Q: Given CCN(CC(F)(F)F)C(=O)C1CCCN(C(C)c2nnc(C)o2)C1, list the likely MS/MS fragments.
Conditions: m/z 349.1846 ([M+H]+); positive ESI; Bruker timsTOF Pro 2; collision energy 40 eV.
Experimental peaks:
MAJOR [over 30%]:
110.0967 [C7H12N+] 265.1529 [C12H20F3N2O+]
MODERATE [5 to 30%]:
138.0918 [C8H12NO+]
MINOR [up to 5%]:
140.0688 [C5H9F3N+] 208.0955 [C9H13F3NO+]
